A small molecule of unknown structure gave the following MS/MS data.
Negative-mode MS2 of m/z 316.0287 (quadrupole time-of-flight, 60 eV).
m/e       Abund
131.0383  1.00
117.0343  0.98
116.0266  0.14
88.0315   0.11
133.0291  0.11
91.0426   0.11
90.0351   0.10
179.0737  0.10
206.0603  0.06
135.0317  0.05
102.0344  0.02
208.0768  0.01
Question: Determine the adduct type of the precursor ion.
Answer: [M-H]-
Question: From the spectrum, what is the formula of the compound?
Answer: C15H11NO5S
Question: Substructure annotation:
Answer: carboxylic acid; aniline nitrogen; sulfonamide; benzene ring; furan
Question: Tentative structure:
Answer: O=C(O)c1ccc(NS(=O)(=O)c2cc3ccccc3o2)cc1
Question: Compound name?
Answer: 4-(1-benzofuran-2-sulfonamido)benzoic acid
